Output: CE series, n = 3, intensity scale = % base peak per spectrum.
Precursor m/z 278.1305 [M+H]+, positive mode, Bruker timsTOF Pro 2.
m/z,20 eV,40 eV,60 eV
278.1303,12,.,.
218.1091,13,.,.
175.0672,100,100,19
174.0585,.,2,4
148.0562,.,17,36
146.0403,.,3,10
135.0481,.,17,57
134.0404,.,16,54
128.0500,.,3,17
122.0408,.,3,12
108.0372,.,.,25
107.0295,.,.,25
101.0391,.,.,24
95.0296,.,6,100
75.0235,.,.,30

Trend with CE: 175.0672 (C10H8FN2+) dominant early, 95.0296 (C6H4F+) dominant late.
{"formula": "C14H16FN3O2", "smiles": "CN(CCC(=O)O)Cc1ccn(-c2cccc(F)c2)n1", "name": "3-({[1-(3-fluorophenyl)-1H-pyrazol-3-yl]methyl}(methyl)amino)propanoic acid"}
